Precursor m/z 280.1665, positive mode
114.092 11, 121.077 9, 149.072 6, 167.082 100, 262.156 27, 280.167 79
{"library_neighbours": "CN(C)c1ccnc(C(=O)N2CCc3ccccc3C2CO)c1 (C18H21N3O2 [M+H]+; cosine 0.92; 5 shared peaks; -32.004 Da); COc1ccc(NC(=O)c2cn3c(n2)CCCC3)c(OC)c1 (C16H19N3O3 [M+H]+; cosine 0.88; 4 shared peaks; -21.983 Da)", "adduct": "[M+H]+", "candidate_formulas": "C14H21N3O3 (+3.3 ppm), C12H23F2N3S (+4.1 ppm), C12H18FN7 (-5.5 ppm); 12 CHNOPSFCl formulas within 10 ppm", "formula": "C14H21N3O3", "fragments": "262.156 C14H20N3O2+; 121.077 C7H9N2+; 114.092 C6H12NO+", "smiles": "COC1CC(CO)N(C(=O)c2cc(N(C)C)ccn2)C1", "instrument": "Bruker timsTOF Pro 2", "collision_energy": "20 eV", "ccs": "165.0"}
